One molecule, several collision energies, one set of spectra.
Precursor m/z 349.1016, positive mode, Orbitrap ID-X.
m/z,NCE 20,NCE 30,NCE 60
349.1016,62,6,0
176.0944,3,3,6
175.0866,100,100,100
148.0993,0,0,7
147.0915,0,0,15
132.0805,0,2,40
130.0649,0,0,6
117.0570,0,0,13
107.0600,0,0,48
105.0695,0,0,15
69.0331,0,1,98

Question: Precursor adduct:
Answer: [M+H]+
Question: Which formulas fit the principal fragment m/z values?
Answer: 175.0866 C10H11N2O+; 147.0915 C9H11N2+; 132.0805 C9H10N+; 117.0570 C8H7N+; 107.0600 C6H7N2+; 69.0331 C4H5O+
Question: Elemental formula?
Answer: C17H17FN2O3S
Question: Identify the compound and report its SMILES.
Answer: O=S(=O)(Nc1ccc(N2CCCC2=O)cc1)c1ccc(F)c(C)c1
